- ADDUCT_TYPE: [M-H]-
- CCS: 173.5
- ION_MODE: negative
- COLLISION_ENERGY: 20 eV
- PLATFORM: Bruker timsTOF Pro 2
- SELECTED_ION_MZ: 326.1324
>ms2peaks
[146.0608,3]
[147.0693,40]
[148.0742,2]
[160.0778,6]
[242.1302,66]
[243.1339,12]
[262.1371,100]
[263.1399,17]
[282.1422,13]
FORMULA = C15H19F2N3O3
SMILES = N(C(=O)CC12CCCCC1C2(F)F)C(C(=O)O)c1ccnn1C
